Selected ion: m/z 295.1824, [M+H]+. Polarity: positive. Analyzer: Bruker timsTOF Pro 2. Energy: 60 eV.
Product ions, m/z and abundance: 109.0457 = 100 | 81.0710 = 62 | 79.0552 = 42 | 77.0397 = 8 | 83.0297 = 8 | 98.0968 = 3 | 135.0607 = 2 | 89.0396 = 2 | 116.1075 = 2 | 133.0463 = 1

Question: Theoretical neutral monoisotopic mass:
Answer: 294.1744
Question: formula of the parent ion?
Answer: C16H24FN2O2+
Question: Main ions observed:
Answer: 109.0457 C7H6F+, 81.0710 C6H9+
Question: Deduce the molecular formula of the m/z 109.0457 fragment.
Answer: C7H6F+
Question: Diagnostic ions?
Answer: 109.0457 = fluorobenzyl
Question: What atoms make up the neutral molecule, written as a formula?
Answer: C16H23FN2O2
Question: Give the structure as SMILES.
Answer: O=C(NCCCc1cccc(F)c1)NC1CCCC1CO
